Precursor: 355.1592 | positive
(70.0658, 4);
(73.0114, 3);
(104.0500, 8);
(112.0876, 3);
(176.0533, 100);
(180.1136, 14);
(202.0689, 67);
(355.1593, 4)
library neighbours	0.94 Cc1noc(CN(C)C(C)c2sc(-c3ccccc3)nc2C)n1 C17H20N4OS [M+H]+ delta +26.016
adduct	[M+H]+
neutral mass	354.1514
formula	C19H22N4OS
fragments	202.0689 C12H12NS+, 180.1136 C9H14N3O+, 176.0533 C10H10NS+
smiles	Cc1nc(-c2ccccc2)sc1C(C)N(C)Cc1noc(C2CC2)n1
instrument	Bruker timsTOF Pro 2
collision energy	20/40/60 eV combined
ccs	188.5
